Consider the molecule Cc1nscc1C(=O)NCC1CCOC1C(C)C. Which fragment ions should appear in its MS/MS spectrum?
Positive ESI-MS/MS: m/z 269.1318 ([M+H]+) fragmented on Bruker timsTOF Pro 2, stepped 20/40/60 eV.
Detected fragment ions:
m/z | Relative intensity | annotation
67.0548 | 39 | C5H7+
81.0703 | 25 | C6H9+
83.0858 | 39 | C6H11+
84.9745 | 130 | 
97.1019 | 30 | C7H13+
98.0064 | 36 | C4H4NS+
100.0225 | 38 | C4H6NS+
109.1020 | 159 | C8H13+
126.0016 | 1000 | C5H4NOS+
126.1286 | 100 | C8H16N+
127.1125 | 79 | C8H15O+
143.0281 | 94 | C5H7N2OS+
155.0281 | 59 | C6H7N2OS+
239.1215 | 23 | C12H19N2OS+
251.1213 | 55 | C13H19N2OS+
269.1319 | 390 | C13H21N2O2S+
Ion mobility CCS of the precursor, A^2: 160.2
